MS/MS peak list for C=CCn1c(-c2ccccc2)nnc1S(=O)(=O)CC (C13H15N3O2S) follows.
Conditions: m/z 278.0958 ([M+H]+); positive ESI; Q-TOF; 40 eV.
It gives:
m/z	Relative intensity
77.0387	182
104.0496	999
105.0333	498
115.0545	49
116.0490	28
117.0706	33
119.0609	47
144.0806	134
145.0640	57
146.0713	131
158.0714	37
159.0773	33
184.0871	32
186.1025	101
192.0225	73
238.0648	153
